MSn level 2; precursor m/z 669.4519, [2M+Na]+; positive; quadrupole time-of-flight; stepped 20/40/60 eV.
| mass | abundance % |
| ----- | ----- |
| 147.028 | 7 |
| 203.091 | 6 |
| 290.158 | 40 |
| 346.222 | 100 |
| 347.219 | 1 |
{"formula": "C16H29N5O2", "fragments": "346.222 C16H29N5NaO2+, 290.158 C12H21N5NaO2+, 203.091 C8H12N4NaO+, 147.028 C4H4N4NaO+", "smiles": "CC(C)COC1CCN(C(=O)NCc2ncnn2C(C)(C)C)C1"}
